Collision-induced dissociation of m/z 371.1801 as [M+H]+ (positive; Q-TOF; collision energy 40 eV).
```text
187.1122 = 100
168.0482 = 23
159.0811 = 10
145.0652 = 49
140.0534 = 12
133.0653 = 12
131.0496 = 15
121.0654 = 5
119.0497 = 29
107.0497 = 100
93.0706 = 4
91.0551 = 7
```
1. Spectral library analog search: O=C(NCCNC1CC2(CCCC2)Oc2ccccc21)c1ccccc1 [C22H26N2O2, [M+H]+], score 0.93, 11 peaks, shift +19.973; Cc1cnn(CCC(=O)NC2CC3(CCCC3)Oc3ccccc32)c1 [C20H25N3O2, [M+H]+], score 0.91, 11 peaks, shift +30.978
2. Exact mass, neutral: 370.1715
3. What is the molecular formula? C21H26N2O2S
4. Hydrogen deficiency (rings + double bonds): 10
5. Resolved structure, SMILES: Cc1nc(CCCC(=O)NC2CC3(CCCC3)Oc3ccccc32)cs1
6. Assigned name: N-{3,4-dihydrospiro[1-benzopyran-2,1'-cyclopentan]-4-yl}-4-(2-methyl-1,3-thiazol-4-yl)butanamide
